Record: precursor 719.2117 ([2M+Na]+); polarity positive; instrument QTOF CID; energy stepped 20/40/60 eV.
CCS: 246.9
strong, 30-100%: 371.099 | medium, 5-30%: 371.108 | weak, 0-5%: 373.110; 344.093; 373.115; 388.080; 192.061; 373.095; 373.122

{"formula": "C20H16N2O4", "rdbe": "14"}
